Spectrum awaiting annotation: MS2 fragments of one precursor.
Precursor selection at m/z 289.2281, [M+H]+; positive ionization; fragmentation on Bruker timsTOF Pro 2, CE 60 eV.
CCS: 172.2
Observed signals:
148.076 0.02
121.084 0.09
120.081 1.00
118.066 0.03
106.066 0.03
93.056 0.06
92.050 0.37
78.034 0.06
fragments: 120.081 C8H10N+, 92.050 C6H6N+, 78.034 C5H4N+
formula: C18H28N2O
groups: amide, pyridine, pyrrolidine
smiles: CCC(C)(C)C1CCCN1C(=O)CCCc1ccccn1
